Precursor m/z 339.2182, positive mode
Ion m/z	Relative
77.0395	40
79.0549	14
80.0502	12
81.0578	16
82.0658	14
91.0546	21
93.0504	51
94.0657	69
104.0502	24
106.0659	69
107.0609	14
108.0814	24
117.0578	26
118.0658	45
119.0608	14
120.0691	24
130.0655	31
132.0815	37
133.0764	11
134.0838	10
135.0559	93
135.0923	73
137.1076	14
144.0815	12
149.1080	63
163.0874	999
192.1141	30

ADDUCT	[M+H]+
FORMULA	C20H26N4O
FRAGMENTS	163.0874 C9H11N2O+, 135.0923 C8H11N2+, 135.0559 C7H7N2O+, 106.0659 C7H8N+, 94.0657 C6H8N+
RDBE	10
SMILES	N(c1ccccc1)C1CCCN(C(=O)c2c3c(nn2C)CCCC3)C1
INSTRUMENT	Bruker timsTOF Pro 2
COLLISION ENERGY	60 eV
CCS	175.2
